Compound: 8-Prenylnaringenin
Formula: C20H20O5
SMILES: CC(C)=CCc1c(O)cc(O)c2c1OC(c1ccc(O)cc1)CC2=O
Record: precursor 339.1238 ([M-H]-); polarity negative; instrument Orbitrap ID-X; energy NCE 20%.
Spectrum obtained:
big peaks, above 30% of base peak:
339.1230 [C20H19O5-]
mid-size peaks, 5-30%:
219.0655 [C12H11O4-]
